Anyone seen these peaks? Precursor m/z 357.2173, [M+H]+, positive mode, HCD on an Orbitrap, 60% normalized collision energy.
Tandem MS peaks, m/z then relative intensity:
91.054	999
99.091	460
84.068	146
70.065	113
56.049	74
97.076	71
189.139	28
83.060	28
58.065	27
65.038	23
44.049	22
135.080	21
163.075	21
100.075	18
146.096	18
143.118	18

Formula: C21H28N2O3
Smiles: COc1cccc(OCC(O)CN2CCN(Cc3ccccc3)CC2)c1
